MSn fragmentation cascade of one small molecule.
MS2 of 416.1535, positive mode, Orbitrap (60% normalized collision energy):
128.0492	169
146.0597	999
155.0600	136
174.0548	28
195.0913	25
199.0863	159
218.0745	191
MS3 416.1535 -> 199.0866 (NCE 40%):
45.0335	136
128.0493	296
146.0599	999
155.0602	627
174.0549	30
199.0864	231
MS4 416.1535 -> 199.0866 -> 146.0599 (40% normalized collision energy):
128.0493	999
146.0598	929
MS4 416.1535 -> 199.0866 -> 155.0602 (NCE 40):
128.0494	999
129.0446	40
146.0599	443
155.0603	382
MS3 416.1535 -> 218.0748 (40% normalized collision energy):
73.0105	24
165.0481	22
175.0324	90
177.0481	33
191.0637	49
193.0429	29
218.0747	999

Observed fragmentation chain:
C23H22N5OS+ -(C11H11N3S)-> C12H11N2O+ -(C3H3N)-> C9H8NO+
C23H22N5OS+ -(C11H11N3S)-> C12H11N2O+ -(C2H4O)-> C10H7N2+
C23H22N5OS+ -(C12H10N2O)-> C11H12N3S+
ADDUCT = [M+H]+
FORMULA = C23H21N5OS
NAME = 2-{4-[5-(4-METHYL-1,3-THIAZOL-2-YL)PYRIDIN-2-YL]PIPERAZINE-1-CARBONYL}QUINOLINE
SMILES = Cc1csc(-c2ccc(N3CCN(C(=O)c4ccc5ccccc5n4)CC3)nc2)n1
